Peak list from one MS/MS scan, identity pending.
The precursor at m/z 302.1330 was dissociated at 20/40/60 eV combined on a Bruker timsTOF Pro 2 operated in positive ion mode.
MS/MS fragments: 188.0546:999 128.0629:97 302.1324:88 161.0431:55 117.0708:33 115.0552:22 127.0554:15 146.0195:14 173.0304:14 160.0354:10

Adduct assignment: [M+H]+
Elemental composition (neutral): C16H19N3OS
What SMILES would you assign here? Cc1ncsc1-c1ccc(CN2CCC(C(N)=O)C2)cc1
